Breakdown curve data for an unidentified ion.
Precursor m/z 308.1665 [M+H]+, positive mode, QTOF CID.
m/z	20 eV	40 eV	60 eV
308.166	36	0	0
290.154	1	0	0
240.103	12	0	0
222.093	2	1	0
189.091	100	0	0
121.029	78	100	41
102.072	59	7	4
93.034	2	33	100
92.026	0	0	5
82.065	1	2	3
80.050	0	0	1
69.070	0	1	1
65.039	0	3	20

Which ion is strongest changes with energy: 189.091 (C12H13O2+) at the low end, 93.034 (C6H5O+) at the high end.
{"fragments": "240.103 C12H15FNO3+; 189.091 C12H13O2+; 121.029 C7H5O2+; 102.072 C5H9FN+; 93.034 C6H5O+; 65.039 C5H5+", "formula": "C17H22FNO3", "smiles": "CC(C)=CCOc1cccc(C(=O)N2CC(F)CC2CO)c1"}
